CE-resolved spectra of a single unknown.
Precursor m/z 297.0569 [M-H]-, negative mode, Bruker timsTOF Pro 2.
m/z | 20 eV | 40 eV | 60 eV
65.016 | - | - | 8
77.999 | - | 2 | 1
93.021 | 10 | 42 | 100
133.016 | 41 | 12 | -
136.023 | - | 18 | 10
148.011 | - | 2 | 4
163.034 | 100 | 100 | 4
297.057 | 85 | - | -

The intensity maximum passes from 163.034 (C8H7N2S-) at low energy to 93.021 (C3HN4-) at high energy.
{"fragments": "163.034 C8H7N2S-, 136.023 C7H6NS-, 133.016 C5HN4O-, 93.021 C3HN4-", "formula": "C13H10N6OS", "smiles": "Cc1ccc2nc(NC(=O)Cn3cnc(C#N)n3)sc2c1"}
